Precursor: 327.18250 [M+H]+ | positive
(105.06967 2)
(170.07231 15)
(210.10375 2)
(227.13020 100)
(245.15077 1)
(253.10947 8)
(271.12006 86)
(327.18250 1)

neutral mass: 326.1754
formula: C15H23FN4O3
fragments: 271.12006 C11H16FN4O3+; 227.13020 C10H16FN4O+; 170.07231 C7H9FN3O+
groups: carbamate; pyrimidine; aryl fluoride
smiles: Cc1nc(N(C)CC2CN(C(=O)OC(C)(C)C)C2)[nH]c(=O)c1F
instrument: Orbitrap ID-X
collision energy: 30% (normalized)
